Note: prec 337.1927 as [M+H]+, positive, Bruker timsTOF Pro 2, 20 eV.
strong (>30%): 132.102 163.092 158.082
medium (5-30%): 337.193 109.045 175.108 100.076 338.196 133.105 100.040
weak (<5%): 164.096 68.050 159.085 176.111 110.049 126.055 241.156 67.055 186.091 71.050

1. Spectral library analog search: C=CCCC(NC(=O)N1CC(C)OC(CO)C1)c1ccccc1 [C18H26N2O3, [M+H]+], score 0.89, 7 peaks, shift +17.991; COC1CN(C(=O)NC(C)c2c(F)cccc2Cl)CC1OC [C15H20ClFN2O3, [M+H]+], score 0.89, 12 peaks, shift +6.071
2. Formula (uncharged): C18H25FN2O3
3. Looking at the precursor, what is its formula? C18H26FN2O3+
4. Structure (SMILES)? COC1CN(C(=O)NC(c2ccc(F)cc2)C2CCC2)CC1OC
5. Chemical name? (3R,4S)-N-[cyclobutyl(4-fluorophenyl)methyl]-3,4-dimethoxypyrrolidine-1-carboxamide
